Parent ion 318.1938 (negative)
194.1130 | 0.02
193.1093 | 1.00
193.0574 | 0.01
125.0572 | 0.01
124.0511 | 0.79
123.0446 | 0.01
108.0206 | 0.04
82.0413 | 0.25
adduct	[M-H]-
formula	C16H25N5O2
rdbe	7
smiles	CC(=O)Nc1ccn(C2CCN(C(=O)NC3CCCC3C)C2)n1
instrument	Bruker timsTOF Pro 2
collision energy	40 eV
ccs	176.1
